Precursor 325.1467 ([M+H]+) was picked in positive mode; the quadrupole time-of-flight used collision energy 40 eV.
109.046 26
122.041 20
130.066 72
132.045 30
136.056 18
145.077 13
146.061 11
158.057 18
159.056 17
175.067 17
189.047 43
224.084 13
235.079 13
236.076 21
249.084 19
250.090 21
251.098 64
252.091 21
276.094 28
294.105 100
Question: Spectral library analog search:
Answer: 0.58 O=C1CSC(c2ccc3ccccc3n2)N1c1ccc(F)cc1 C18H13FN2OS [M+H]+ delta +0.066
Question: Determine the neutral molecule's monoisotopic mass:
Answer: 324.1386
Question: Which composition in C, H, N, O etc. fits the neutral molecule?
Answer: C18H17FN4O
Question: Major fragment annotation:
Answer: 294.105 C17H13FN3O+, 276.094 C17H11FN3+, 189.047 C10H6FN2O+, 132.045 C8H6NO+, 109.046 C7H6F+
Question: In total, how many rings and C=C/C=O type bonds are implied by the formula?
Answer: 12
Question: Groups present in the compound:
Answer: amide, secondary amine, benzene ring, pyrazole, aryl fluoride
Question: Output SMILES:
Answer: CNCc1cccc(NC(=O)c2ccn(-c3ccc(F)cc3)n2)c1
Question: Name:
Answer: 1-(4-fluorophenyl)-N-{3-[(methylamino)methyl]phenyl}-1H-pyrazole-3-carboxamide
